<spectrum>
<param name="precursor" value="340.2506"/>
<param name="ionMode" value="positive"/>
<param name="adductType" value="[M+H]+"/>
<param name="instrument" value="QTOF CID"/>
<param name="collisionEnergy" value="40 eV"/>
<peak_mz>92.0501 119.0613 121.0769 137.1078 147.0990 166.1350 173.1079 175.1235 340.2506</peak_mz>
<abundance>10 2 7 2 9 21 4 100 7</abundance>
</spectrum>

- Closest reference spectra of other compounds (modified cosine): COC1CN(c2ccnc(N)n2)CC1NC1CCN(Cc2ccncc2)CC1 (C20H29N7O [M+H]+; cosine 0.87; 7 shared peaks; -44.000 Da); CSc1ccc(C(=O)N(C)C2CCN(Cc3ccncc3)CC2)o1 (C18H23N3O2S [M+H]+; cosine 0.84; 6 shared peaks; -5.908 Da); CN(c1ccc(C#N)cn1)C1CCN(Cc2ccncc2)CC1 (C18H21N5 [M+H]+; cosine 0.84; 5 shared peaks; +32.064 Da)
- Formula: C20H29N5
- MS2 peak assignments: 175.1235 C11H15N2+, 166.1350 C9H16N3+, 92.0501 C6H6N+
- m/z 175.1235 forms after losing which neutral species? C9H15N3
- Enter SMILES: Cc1cc(N(C)C2CCN(Cc3ccncc3)CC2)nc(C(C)C)n1
- What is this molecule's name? N,6-dimethyl-2-(propan-2-yl)-N-{1-[(pyridin-4-yl)methyl]piperidin-4-yl}pyrimidin-4-amine
